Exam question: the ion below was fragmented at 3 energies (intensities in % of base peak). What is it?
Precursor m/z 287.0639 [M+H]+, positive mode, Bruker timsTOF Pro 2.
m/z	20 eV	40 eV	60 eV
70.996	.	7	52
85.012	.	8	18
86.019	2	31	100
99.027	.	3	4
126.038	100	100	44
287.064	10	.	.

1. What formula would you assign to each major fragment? 126.038 C6H8NS+
2. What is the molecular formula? C10H14N4O2S2
3. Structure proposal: Cc1nc(CNS(=O)(=O)c2cnn(C)c2)sc1C
